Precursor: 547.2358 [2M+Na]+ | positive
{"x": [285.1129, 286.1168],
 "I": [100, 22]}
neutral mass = 262.1230
formula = C13H15FN4O
precursor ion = C26H30F2N8NaO2+
instrument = Bruker timsTOF Pro 2
collision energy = 20 eV
ccs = 237.5
